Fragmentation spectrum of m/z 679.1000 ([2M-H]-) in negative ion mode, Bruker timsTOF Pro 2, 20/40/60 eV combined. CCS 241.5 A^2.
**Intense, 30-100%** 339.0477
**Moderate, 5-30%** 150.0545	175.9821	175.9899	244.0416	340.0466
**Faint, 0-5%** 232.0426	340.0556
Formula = C14H16N2O4S2
Smiles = CNS(=O)(=O)c1ccc(CNC(=O)c2cccc(OC)c2)s1
